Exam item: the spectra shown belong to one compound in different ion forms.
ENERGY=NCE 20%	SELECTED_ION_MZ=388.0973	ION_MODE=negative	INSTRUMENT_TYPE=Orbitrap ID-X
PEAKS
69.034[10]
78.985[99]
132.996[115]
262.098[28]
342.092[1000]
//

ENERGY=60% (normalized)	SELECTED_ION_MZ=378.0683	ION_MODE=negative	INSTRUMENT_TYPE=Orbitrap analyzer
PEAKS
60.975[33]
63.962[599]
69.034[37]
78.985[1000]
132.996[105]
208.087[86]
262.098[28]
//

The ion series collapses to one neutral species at 343.0991 from 388.0973 as [M+HCOO]-, 343.0989 from 378.0683 as [M+Cl]-.
Formula: C17H17N3O3S
Fragments: from the [M+HCOO]- precursor, 342.092 C17H16N3O3S-, 132.996 C4H5O3S-, 78.985 CH3O2S-
Smiles: CS(=O)(=O)CCC(=O)Nc1ccc(-n2cnc3ccccc32)cc1
